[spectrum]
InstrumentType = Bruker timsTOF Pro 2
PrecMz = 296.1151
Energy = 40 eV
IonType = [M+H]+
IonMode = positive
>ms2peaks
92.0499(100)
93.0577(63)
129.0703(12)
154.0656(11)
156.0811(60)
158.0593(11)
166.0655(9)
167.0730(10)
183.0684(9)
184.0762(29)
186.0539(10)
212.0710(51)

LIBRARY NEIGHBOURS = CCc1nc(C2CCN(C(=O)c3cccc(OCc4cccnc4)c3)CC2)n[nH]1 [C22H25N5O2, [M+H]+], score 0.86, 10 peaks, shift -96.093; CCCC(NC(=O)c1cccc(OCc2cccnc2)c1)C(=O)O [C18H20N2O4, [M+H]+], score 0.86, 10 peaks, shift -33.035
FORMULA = C15H13N5O2
FRAGMENTS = 156.0811 C11H10N+; 93.0577 C6H7N+; 92.0499 C6H6N+
RDBE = 12
SMILES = c1ccc(OCc2cccnc2)cc1C(=O)Nc1nnc[nH]1
